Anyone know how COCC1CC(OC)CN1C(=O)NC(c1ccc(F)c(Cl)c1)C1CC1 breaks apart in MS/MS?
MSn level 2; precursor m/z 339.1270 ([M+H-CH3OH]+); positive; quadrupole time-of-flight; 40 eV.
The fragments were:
m/z 143.007 (1.00) (C7H5ClF+) / 236.059 (0.36) / 236.071 (0.47) / 254.070 (0.99) / 272.115 (0.39)
Collision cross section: 223.3
